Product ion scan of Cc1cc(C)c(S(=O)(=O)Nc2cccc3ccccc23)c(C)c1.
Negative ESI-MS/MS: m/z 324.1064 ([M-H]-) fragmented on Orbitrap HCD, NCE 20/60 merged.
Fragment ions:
intense (> 30 %): 141.0576 [C10H7N-]	324.1063. moderate (5–30 %): 140.0498 [C10H6N-]	165.0371 [C9H9OS-].
